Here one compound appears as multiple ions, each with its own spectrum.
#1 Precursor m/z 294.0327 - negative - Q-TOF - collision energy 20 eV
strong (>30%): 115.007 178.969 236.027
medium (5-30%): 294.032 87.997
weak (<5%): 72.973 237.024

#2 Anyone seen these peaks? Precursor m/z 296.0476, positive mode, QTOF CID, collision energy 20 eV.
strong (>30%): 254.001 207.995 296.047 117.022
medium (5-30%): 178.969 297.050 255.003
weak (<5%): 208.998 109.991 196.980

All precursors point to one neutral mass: 295.0400 from 294.0327 as [M-H]-, 295.0403 from 296.0476 as [M+H]+.
What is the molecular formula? C9H14ClN3O4S
Key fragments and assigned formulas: from the [M+H]+ precursor, 254.001 C6H9ClN3O4S+; 207.995 C5H7ClN3O2S+; 178.969 C4H4ClN2O2S+; 117.022 C4H6ClN2+; 109.991 CH4NO3S+
Molecular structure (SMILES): CC(C)N(CC(=O)O)S(=O)(=O)c1c(Cl)cnn1C
